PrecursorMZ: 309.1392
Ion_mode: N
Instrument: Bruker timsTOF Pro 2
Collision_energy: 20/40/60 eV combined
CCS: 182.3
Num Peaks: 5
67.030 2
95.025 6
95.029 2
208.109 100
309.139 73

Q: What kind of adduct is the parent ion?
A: [M-H]-
Q: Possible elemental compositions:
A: C14H22N4O2S (+0.4 ppm), C9H17F3N8O (-4.1 ppm), C16H23ClN2O2 (+5.4 ppm), C10H18N10S (+9.1 ppm); 28 CHNOPSFCl formulas within 10 ppm
Q: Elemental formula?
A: C14H22N4O2S
Q: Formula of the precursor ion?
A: C14H21N4O2S-
Q: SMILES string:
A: CC(C)c1nsc(NC2CCN(C3CCOCC3)C2=O)n1
